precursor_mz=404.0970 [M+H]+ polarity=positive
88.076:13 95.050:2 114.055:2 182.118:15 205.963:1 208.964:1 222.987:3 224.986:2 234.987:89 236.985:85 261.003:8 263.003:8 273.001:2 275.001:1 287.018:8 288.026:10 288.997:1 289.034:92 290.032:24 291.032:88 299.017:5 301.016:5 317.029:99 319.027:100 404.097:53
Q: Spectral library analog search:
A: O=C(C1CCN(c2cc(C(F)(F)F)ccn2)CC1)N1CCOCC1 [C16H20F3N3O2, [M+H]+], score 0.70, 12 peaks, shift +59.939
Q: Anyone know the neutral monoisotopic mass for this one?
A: 403.0895
Q: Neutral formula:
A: C19H22BrN3O2
Q: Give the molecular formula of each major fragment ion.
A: 317.029 C15H14BrN2O+; 289.034 C14H14BrN2+; 288.026 C14H13BrN2+; 287.018 C14H12BrN2+; 261.003 C12H10BrN2+; 234.987 C10H8BrN2+; 182.118 C10H16NO2+; 88.076 C4H10NO+
Q: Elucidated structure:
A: C1CC(C(=O)N2CCOCC2)CCN1c1ccc2cccc(Br)c2n1
Q: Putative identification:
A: 8-bromo-2-[4-(morpholine-4-carbonyl)piperidin-1-yl]quinoline
Q: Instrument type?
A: Bruker timsTOF Pro 2
Q: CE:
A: 40 eV
Q: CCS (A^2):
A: 186.6
